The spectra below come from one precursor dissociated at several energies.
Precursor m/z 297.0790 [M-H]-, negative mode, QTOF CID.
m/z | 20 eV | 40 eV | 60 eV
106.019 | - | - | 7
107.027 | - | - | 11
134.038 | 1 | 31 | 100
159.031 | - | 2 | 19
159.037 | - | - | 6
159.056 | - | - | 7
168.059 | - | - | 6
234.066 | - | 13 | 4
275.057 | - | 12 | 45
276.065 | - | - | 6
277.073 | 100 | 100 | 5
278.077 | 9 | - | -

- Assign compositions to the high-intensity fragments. 277.073 C15H9N4O2-, 159.031 C7H3N4O-
- Composition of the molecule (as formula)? C15H11FN4O2
- What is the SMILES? O=C(c1ccnc2[nH]c(O)nc12)N1CCc2cccc(F)c21
